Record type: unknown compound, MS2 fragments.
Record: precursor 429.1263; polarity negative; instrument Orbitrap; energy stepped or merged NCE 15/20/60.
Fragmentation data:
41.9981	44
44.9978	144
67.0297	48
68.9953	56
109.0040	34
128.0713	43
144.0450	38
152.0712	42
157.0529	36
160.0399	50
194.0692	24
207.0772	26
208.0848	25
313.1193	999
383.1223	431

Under [M+HCOO]-, neutral M equals 429.1263 - 44.9982 = 384.1281 Da.
Of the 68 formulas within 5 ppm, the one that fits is C18H19F3N2O4 (-4.2 ppm, RDBE 9).
Given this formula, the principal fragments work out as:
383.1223 C18H18F3N2O4-, loss of formic acid from the adduct (CH2O2)
313.1193 C17H17N2O4-, loss of C2H3F3O2
160.0399 C9H6NO2-, loss of C10H14F3NO4
152.0712 C8H10NO2-, loss of C11H10F3NO4
68.9953 CF3-, loss of C18H20N2O6
67.0297 C3H3N2-, loss of C16H17F3O6
41.9981 CNO-, loss of C18H20F3NO5; cyanate
Spectrum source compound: O=C(NCC(O)(c1ccccc1)C(F)(F)F)c1coc(C2CCOCC2)n1, C18H19F3N2O4.
